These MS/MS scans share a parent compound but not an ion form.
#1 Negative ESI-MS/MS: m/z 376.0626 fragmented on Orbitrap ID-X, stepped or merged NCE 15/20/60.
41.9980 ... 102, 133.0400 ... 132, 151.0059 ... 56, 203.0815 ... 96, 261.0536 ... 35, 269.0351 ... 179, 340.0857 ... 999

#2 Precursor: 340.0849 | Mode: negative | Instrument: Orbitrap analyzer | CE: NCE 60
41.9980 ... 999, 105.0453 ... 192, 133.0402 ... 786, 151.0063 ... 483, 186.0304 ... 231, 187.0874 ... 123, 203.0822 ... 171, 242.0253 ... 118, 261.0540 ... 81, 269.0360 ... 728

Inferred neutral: 341.0932 from 376.0626 as [M+Cl]-, 341.0922 from 340.0849 as [M-H]-
Elemental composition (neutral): C18H16ClN3O2
Fragment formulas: from the [M+Cl]- precursor, 340.0857 C18H15ClN3O2-, 261.0536 C15H7N3O2-, 41.9980 CNO-
Can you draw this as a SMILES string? CC(C)C(=O)Nc1ccc(-c2nc(-c3ccc(Cl)cc3)no2)cc1
